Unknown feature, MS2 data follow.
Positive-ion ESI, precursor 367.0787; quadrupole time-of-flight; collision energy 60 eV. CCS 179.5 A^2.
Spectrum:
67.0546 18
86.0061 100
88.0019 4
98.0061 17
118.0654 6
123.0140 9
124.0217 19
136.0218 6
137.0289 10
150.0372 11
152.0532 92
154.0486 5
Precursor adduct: [M+H]+. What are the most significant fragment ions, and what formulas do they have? 152.0532 C8H10NS+, 150.0372 C8H8NS+, 137.0289 C7H7NS+, 124.0217 C6H6NS+, 123.0140 C6H5NS+, 98.0061 C4H4NS+, 86.0061 C3H4NS+, 67.0546 C5H7+. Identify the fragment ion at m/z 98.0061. C4H4NS+. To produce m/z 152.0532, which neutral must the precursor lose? C8H9NO4S. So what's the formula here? C16H18N2O4S2. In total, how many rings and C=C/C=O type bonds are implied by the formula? 9. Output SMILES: O=S(=O)(NC1(c2nccs2)CCCC1)c1ccc2c(c1)OCCO2.
